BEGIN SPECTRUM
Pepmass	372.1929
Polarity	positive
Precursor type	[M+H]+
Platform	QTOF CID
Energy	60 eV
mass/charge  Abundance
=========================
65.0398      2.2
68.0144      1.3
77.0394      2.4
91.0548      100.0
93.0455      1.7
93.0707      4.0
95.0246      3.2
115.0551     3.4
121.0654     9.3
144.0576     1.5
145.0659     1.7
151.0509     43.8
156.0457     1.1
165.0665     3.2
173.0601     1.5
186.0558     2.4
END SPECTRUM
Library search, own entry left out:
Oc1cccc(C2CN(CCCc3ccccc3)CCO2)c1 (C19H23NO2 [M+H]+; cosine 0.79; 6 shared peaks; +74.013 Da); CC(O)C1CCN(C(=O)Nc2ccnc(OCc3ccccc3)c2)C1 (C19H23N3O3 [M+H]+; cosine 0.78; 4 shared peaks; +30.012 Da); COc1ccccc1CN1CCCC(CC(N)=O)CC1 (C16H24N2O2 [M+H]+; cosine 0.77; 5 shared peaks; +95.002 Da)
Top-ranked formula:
C20H25N3O4
Peak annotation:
151.0509 C7H7N2O2+, 121.0654 C8H9O+, 115.0551 C9H7+, 93.0707 C7H9+, 91.0548 C7H7+
Give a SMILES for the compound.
c1c(C(=O)N2CCC(OCc3ccccc3OC)CC2)nn2c1OCCC2
